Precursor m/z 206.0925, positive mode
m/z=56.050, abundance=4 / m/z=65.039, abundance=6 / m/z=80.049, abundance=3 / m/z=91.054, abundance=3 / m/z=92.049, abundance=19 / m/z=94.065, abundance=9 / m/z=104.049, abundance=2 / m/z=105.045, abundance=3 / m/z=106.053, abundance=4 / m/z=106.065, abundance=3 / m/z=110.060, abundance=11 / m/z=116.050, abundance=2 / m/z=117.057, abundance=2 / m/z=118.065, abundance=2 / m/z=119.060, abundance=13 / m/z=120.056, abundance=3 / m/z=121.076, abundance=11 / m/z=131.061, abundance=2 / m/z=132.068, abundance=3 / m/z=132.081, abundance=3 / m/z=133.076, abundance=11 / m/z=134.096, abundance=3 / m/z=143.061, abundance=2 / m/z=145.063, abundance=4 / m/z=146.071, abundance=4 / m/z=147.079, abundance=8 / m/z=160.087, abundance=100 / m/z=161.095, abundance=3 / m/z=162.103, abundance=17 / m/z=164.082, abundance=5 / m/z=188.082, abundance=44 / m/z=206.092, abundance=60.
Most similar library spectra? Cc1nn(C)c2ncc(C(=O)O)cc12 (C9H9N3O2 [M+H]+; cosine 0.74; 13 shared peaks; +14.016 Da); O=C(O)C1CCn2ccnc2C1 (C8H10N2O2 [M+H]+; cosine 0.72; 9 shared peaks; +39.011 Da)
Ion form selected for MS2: [M+H]+
Formulas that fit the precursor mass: C10H11N3O2 (+0.5 ppm), C5H12ClN7 (+4.6 ppm)
Proposed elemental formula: C10H11N3O2
Fragment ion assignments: 188.082 C10H10N3O+; 164.082 C8H10N3O+; 162.103 C9H12N3+; 160.087 C9H10N3+; 147.079 C8H9N3+; 146.071 C8H8N3+; 145.063 C8H7N3+
Functional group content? carboxylic acid; pyridine; pyrazole
Give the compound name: 1,3,6-trimethyl-1H-pyrazolo[3,4-b]pyridine-5-carboxylic acid
Tentative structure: Cc1nc2c(cc1C(=O)O)c(C)nn2C
Instrument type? Orbitrap ID-X
CE: NCE 45%
